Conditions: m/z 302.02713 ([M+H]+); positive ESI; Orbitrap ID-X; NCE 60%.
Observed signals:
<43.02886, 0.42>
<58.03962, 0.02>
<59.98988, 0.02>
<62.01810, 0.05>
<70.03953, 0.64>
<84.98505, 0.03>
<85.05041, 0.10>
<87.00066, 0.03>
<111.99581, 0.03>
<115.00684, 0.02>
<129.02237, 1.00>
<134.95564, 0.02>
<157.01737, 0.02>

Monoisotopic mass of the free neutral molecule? 301.0200. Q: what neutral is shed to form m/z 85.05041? C8H5ClFNOS. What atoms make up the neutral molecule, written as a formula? C10H9ClFN5OS. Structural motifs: amide, aniline nitrogen, thioether, benzene ring, aryl fluoride, aryl chloride. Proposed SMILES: Nc1nc(SCC(=O)Nc2ccc(F)c(Cl)c2)n[nH]1.
